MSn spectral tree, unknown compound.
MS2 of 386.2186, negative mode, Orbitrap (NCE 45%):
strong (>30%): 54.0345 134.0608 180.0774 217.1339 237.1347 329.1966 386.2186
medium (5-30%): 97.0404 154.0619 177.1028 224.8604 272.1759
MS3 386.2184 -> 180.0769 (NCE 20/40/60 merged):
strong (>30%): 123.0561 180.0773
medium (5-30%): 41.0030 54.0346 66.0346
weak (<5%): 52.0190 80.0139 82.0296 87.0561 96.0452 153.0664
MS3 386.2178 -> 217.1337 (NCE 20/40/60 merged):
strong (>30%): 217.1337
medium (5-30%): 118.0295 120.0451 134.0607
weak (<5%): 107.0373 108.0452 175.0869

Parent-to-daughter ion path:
C20H28N5O3- -(C12H18N2O)-> C8H10N3O2-
C20H28N5O3- -(C7H11N3O2)-> C13H17N2O-
{"adduct": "[M-H]-", "formula": "C20H29N5O3", "name": "urapidil", "smiles": "COc1ccccc1N1CCN(CCCNc2cc(=O)n(C)c(=O)n2C)CC1"}
